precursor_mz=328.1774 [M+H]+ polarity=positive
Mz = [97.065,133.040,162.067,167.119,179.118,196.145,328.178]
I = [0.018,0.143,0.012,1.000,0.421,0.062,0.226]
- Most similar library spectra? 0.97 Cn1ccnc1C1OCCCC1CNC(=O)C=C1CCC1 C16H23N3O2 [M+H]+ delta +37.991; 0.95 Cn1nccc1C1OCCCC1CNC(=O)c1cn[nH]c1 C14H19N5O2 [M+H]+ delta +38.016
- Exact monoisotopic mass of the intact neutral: 327.1695
- Assigned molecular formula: C17H21N5O2
- Report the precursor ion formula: C17H22N5O2+
- Interpret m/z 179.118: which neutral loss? C7H7N3O
- Predicted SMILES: Cc1[nH]c(C#N)cc1C(=O)NCC1CCCOC1c1ccnn1C
- MS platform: Bruker timsTOF Pro 2
- Energy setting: 20 eV
- Collision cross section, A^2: 184.3
